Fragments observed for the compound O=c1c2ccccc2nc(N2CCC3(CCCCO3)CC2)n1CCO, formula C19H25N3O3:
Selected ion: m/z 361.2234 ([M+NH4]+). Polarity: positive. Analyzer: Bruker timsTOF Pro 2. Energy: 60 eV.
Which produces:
84.081 6 | 94.066 5 | 95.074 6 | 96.082 10 | 98.097 19 | 108.083 5 | 110.097 100 | 125.107 3 | 128.108 3 | 163.049 21 | 168.139 5 | 211.181 68
Ion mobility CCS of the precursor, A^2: 180.5
